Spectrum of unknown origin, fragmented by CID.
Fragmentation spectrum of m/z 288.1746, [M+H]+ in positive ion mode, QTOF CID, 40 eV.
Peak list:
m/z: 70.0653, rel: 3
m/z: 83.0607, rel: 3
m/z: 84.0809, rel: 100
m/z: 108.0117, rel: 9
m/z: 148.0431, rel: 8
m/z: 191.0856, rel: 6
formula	C13H25N3O2S
smiles	CC(C)CCN(CCC#N)S(=O)(=O)N1CCCCC1
